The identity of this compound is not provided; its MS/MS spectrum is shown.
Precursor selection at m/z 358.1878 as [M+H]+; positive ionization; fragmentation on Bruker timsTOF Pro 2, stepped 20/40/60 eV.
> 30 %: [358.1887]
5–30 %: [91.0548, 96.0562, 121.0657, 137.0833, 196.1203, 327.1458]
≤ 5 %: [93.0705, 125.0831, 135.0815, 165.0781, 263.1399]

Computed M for [M+H]+: 358.1878 - 1.0073 = 357.1805
Got 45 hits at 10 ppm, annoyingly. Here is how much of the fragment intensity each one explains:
C18H23N5O3 +1.2 ppm, 100%
C15H24FN5O4 -2.0 ppm, 100%
C18H31NO2S2 +2.5 ppm, 100%
C16H28N3O4P -3.4 ppm, 100%
Candidate C18H23N5O3 preferred (+1.2 ppm, RDBE 10); candidates such as C15H24FN5O4 achieve the same coverage only with more heteroatom kinds.
Explained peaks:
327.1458 C17H19N4O3+, loss of methylamine (CH5N)
196.1203 C8H14N5O+, loss of C10H10O2
165.0781 C7H9N4O+, loss of C11H15NO2
137.0833 C6H9N4+, loss of C12H15NO3
121.0657 C8H9O+, loss of C10H15N5O2
96.0562 C4H6N3+, loss of C14H18N2O3
91.0548 C7H7+, loss of C11H17N5O3; benzyl/tropylium
Structure: CNC(=O)C1Cn2c(C)nnc2CN1C(=O)CCc1ccccc1OC (C18H23N5O3).
